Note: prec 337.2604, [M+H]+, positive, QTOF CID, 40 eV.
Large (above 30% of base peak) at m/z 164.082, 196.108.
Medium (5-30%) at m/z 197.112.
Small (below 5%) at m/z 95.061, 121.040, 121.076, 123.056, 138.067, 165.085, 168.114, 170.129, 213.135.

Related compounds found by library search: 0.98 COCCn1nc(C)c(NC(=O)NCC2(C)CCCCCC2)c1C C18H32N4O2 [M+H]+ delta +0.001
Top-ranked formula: C18H32N4O2
Ion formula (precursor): C18H33N4O2+
Sum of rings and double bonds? 5
Notes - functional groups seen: methoxy, urea, pyrazole
Elucidated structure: C1CCCCC1CC(C)NC(=O)Nc1c(C)nn(CCOC)c1C
